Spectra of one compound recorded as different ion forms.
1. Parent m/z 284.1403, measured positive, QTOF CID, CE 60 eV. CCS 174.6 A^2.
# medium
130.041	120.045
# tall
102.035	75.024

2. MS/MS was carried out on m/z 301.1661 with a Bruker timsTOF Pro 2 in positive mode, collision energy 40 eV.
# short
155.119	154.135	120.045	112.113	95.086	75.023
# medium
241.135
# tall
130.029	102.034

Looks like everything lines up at 300.1596 from 284.1403 as [M+H-NH3]+, 300.1588 from 301.1661 as [M+H]+ neutral.
Formula: C16H20N4O2
Fragments: from the [M+H-NH3]+ precursor, 120.045 C7H6NO+; 102.035 C7H4N+; 75.024 C6H3+
Smiles: CC1CCCN(C(=O)c2ccc(-c3ncon3)cc2)C1CN
